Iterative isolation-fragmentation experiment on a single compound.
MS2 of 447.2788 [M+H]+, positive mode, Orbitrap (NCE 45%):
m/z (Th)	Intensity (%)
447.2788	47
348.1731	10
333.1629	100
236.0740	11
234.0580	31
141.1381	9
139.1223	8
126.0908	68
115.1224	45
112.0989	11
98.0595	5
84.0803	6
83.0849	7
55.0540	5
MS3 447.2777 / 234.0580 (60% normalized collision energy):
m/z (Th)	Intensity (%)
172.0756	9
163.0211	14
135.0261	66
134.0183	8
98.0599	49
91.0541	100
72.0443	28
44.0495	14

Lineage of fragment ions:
C24H39N4O2S+, minus C12H27N3 gives C12H12NO2S+
Formula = C24H38N4O2S
Smiles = CCN1CCN(CCNC(=O)C2CCc3sc(C(=O)N4CCC(C)CC4)cc3C2)CC1
